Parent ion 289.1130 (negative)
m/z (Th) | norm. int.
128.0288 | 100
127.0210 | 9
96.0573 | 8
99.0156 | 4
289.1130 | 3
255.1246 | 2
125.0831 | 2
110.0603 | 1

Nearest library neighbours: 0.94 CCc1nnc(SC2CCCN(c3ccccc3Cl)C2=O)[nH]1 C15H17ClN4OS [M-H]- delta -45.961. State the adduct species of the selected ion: [M-H]-. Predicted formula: C14H18N4OS. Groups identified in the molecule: amide, thioether, benzene ring. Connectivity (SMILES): CCc1nnc(SC(Cc2ccccc2)C(=O)NC)[nH]1. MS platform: Bruker timsTOF Pro 2. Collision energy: 20/40/60 eV combined. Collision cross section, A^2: 169.5.
